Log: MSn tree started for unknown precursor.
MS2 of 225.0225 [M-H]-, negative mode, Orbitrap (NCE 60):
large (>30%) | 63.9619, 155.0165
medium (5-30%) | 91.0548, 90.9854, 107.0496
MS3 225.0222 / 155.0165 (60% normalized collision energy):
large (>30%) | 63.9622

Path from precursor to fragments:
C10H9O4S-, minus C3H2O2 gives C7H7O2S-
1. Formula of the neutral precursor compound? C10H10O4S
2. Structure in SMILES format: Cc1ccc2c(c1)CC(C(=O)O)S2(=O)=O
